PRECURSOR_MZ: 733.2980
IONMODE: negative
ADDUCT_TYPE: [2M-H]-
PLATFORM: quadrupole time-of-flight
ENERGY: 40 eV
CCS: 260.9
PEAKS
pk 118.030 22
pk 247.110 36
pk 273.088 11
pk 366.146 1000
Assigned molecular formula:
C20H21N3O4
Which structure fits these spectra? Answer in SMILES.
c1ncccc1CC(=O)Nc1cccc(C(=O)N2CCCCC2C(=O)O)c1
